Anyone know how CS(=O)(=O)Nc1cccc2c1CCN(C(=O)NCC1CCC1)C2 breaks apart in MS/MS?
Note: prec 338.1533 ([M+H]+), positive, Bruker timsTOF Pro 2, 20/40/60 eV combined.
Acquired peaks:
30-100%: 227.0851 [C10H15N2O2S+]	130.0656 [C9H8N+]	338.1534 [C16H24N3O3S+]	132.0791 [C9H10N+]	131.0729 [C9H9N+]	148.0997 [C9H12N2+] | 5-30%: 146.0842 [C9H10N2+]	147.0919 [C9H11N2+]	119.0730 [C8H9N+]	253.0646 [C11H13N2O3S+]	174.0790 [C10H10N2O+]	145.0765 [C9H9N2+]	118.0657 [C8H8N+]	103.0549 [C8H7+]	210.0589 [C10H12NO2S+]	117.0575 [C8H7N+] | 0-5%: 91.0549 [C7H7+]	106.0653 [C7H8N+]
Collision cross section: 181.4
